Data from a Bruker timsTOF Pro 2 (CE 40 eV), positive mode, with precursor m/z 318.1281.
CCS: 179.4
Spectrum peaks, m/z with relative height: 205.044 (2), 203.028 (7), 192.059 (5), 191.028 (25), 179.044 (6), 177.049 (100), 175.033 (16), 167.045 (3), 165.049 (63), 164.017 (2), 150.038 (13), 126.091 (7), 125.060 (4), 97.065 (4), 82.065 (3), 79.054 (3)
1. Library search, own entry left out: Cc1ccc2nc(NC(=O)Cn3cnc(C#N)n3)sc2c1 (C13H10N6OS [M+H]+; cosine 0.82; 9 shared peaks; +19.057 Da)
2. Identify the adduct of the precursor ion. [M+H]+
3. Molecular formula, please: C16H19N3O2S
4. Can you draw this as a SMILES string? Cc1ccc2nc(NC(=O)C3NCC34CCOCC4)sc2c1
